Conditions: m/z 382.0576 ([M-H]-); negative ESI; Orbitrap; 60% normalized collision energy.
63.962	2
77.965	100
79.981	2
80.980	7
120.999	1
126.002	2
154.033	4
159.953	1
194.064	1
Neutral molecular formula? C12H21N3O5S3
Fragmentation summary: 80.980 C4HS-; 77.965 NO2S-
Elucidated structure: CCNC1CN(CCCOC)S(=O)(=O)c2sc(S(N)(=O)=O)cc21
What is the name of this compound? Brinzolamide
